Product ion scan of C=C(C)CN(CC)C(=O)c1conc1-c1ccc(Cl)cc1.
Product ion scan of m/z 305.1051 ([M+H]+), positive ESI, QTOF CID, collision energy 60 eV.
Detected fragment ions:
ProductMz   norm. int.
=======================
111.000     100
150.011     59
123.000     53
178.006     19
75.023      18
114.034     15
99.000      10
115.042     9
